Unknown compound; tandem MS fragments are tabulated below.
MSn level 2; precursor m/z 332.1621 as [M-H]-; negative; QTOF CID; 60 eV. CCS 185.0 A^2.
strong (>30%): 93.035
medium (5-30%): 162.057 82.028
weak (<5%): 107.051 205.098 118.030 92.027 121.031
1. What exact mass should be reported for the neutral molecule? 333.1689
2. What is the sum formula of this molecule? C17H23N3O4
3. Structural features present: amide, phenol, tertiary amine, benzene ring, piperazine, morpholine
4. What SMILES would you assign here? O=C(CN1CCOCC1)N1CCN(C(=O)c2ccccc2O)CC1
5. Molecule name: 1-[4-(2-hydroxybenzoyl)piperazin-1-yl]-2-(morpholin-4-yl)ethan-1-one
